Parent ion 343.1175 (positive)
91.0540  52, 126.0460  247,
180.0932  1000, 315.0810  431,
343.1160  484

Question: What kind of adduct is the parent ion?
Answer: [M+H]+
Question: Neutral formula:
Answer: C15H14F4N4O
Question: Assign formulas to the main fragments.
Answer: 180.0932 C9H11FN3+; 126.0460 C5H5FN3+
Question: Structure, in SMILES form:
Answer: FC(F)(F)c1cccc(OCC2CCN(c3ncc(F)cn3)C2)n1
Question: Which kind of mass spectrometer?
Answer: Orbitrap ID-X
Question: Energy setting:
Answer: NCE 20
